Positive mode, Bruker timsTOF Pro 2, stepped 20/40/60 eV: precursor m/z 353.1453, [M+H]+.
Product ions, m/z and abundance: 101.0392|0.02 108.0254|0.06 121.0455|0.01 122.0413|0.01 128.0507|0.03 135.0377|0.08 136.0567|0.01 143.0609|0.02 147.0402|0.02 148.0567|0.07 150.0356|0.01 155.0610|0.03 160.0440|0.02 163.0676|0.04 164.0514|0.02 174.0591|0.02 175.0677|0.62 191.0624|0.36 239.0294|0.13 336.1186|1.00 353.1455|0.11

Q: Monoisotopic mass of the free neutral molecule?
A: 352.1369
Q: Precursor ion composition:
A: C16H22FN4O2S+
Q: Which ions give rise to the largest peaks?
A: 336.1186 C16H19FN3O2S+, 239.0294 C10H8FN2O2S+, 175.0677 C10H8FN2+, 163.0676 C9H8FN2+
Q: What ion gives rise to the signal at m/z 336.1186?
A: C16H19FN3O2S+
Q: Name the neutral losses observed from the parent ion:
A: H3N (ammonia) to 336.1186
Q: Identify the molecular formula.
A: C16H21FN4O2S
Q: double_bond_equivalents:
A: 8
Q: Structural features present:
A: primary amine, sulfonamide, benzene ring, piperidine, pyrazole, aryl fluoride
Q: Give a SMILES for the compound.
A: Cc1cnn(-c2ccc(S(=O)(=O)N3CCC(CN)CC3)cc2F)c1
